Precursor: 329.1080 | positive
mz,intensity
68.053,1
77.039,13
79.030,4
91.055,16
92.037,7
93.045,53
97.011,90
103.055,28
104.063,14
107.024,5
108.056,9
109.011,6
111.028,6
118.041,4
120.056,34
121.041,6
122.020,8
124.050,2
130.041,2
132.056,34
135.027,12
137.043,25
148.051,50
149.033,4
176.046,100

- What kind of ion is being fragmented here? [M+H]+
- Formulas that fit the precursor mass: C11H11F3N8O (-0.2 ppm), C16H16N4O2S (+4.0 ppm), C15H20O6S (+8.1 ppm); 73 CHNOPSFCl formulas within 10 ppm
- Best-fit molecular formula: C16H16N4O2S
- Any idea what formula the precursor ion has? C16H17N4O2S+
- Product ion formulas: 176.046 C8H6N3O2+; 148.051 C7H6N3O+; 97.011 C5H5S+
- What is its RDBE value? 11
- Best-matching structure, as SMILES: Cn1ncc2c(O)c(C(=O)N3CCCC3c3cccs3)cnc21
- Which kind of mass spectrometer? Bruker timsTOF Pro 2
- Energy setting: 60 eV
